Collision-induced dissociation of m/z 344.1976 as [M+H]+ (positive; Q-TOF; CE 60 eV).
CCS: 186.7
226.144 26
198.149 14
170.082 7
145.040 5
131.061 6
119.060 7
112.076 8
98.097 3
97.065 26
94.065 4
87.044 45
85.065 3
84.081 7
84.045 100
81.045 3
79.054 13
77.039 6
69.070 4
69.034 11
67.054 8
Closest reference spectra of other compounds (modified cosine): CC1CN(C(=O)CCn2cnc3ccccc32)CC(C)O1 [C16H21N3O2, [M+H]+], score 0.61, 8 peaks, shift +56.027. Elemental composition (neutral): C19H25N3O3. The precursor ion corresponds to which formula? C19H26N3O3+. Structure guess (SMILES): CC1CN(C(=O)CCn2cnc3ccccc32)CC2(CCOCC2)O1.
